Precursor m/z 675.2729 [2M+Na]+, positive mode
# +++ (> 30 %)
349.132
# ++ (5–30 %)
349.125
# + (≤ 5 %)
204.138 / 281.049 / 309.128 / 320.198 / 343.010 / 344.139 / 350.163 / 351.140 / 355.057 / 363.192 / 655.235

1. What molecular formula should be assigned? C19H19FN2O2
2. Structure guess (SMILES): NC(=O)c1cc(NC(=O)C(Cc2ccccc2)C2CC2)ccc1F
3. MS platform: Bruker timsTOF Pro 2
4. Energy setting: 40 eV
